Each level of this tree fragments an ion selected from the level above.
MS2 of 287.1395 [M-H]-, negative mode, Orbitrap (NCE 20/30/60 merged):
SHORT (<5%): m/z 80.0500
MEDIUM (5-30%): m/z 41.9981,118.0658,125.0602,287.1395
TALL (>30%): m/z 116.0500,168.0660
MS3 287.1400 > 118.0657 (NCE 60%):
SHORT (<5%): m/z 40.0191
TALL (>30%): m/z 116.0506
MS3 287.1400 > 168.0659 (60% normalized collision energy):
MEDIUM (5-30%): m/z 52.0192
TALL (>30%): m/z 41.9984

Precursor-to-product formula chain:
C16H19N2O3- -(C8H11NO3)-> C8H8N-
C16H19N2O3- -(C8H9N)-> C8H10NO3-
Q: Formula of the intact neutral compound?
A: C16H20N2O3
Q: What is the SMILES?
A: O=C(NC1(C(=O)O)CCCCC1)N1CCc2ccccc21
